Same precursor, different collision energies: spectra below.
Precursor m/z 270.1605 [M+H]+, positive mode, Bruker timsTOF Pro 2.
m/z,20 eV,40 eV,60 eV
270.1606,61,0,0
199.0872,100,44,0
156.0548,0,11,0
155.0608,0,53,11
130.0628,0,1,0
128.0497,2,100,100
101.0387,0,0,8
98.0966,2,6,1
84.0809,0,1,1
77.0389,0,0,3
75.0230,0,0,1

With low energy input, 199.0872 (C12H11N2O+) is the prominent product ion; with high energy input, 128.0497 (C9H6N+) is.
Interpreted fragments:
199.0872 C12H11N2O+; 155.0608 C10H7N2+; 128.0497 C9H6N+
Anyone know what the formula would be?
C16H19N3O
Please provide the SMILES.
O=C(NCCN1CCCC1)c1ccc2ccccc2n1
